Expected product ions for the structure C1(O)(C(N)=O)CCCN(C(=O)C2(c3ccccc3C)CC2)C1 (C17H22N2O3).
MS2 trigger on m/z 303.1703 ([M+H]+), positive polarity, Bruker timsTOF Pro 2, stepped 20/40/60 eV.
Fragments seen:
large (>30%): 91.055 [C7H7+] 131.086 [C10H11+]
medium (5-30%): 115.055 [C9H7+] 116.062 [C9H8+] 127.087 [C6H11N2O+] 129.070 [C10H9+] 159.081 [C11H11O+] 303.172 [C17H23N2O3+]
